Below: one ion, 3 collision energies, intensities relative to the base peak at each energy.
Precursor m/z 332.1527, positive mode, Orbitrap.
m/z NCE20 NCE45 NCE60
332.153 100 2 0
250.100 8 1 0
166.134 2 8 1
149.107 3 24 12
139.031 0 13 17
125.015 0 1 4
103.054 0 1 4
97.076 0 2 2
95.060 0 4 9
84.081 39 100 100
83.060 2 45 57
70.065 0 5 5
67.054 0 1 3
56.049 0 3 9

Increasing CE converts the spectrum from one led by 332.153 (C18H23ClN3O+) to one led by 84.081 (C5H10N+).
1. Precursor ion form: [M+H]+
2. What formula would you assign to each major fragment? 149.107 C9H13N2+; 139.031 C8H8Cl+; 84.081 C5H10N+; 83.060 C4H7N2+
3. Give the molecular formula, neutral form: C18H22ClN3O
4. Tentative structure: Cn1nccc1C1CCCCN1C(=O)CCc1cccc(Cl)c1
